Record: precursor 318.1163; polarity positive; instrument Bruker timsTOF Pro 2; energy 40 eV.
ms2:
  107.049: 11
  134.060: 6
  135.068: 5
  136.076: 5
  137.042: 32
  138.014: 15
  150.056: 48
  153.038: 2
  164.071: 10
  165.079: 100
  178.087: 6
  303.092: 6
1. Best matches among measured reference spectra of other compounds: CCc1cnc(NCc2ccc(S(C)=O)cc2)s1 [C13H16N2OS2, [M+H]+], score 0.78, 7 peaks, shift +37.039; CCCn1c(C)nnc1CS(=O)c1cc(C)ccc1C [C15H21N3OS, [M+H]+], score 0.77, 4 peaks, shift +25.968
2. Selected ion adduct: [M+H]+
3. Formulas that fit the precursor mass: C15H13F2N5O (+0.7 ppm), C17H19NO3S (+1.4 ppm), C12H26Cl2NO2P (+3.8 ppm), C17H16FNO4 (+8.5 ppm); 49 CHNOPSFCl formulas within 10 ppm
4. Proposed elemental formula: C17H19NO3S
5. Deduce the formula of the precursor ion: C17H20NO3S+
6. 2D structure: COc1ccc2c(c1)N(Cc1ccc(S(C)=O)cc1)CCO2
